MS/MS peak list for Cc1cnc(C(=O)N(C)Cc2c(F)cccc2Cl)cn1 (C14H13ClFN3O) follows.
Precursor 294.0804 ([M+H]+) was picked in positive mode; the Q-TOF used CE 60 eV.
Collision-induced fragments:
83.0299|8, 107.0297|39 "C7H4F+", 108.0373|25 "C7H5F+", 116.9907|14
123.0001|3 "C7H4Cl+", 143.0061|100 "C7H5ClF+"
CCS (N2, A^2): 160.1
